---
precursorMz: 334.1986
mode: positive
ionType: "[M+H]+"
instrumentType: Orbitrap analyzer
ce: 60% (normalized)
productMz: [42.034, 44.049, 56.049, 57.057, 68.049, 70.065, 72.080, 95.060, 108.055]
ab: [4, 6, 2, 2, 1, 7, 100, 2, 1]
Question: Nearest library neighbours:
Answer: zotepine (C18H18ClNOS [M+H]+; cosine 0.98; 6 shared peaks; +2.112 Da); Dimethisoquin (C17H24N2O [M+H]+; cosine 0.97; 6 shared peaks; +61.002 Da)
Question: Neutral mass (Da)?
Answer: 333.1913
Question: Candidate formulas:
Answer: C15H23N7O2 (0.0 ppm), C17H26F3NO2 (-0.7 ppm), C14H27N3O6 (+4.0 ppm); 12 CHNOPSFCl formulas within 5 ppm
Question: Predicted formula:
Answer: C15H23N7O2
Question: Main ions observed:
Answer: 72.080 C4H10N+, 70.065 C4H8N+, 44.049 C2H6N+, 42.034 C2H4N+
Question: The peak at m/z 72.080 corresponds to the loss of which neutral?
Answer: C11H14N6O2
Question: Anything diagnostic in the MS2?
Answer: 70.065 = pyrrolinium (proline/pyrrolidine immonium)
Question: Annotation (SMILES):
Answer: CN(C)CCn1cc(NC(=O)N2CCC(c3noc(C)n3)C2)cn1
